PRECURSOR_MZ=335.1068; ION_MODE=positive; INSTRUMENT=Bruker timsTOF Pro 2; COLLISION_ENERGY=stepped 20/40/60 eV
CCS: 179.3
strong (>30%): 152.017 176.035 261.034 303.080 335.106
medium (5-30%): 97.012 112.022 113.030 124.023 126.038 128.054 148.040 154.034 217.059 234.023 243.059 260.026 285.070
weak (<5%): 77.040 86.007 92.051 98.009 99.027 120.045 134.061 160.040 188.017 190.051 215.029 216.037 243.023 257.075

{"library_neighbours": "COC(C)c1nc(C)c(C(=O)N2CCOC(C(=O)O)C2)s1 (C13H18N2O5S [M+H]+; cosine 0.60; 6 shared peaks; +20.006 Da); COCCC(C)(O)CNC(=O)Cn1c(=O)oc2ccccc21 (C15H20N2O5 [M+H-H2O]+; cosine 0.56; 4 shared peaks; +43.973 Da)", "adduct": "[M+H]+", "neutral_mass": "334.0987", "formula": "C16H18N2O4S", "fragments": "303.080 C15H15N2O3S+; 176.035 C9H6NO3+; 152.017 C7H6NOS+", "neutral_losses": "CH4O (methanol) to 303.080", "smiles": "COCc1cc(NC(=O)c2scnc2C(C)C)cc(C(=O)O)c1"}
